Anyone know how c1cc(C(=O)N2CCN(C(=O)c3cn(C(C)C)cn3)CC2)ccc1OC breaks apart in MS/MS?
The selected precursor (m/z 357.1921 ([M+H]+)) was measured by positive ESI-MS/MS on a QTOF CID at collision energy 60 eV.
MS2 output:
135.0448:999 [C8H7O2+];77.0396:387 [C6H5+];95.0247:357 [C4H3N2O+];107.0499:313 [C7H7O+];92.0266:210;137.0714:40 [C7H9N2O+];79.0550:35 [C6H7+]
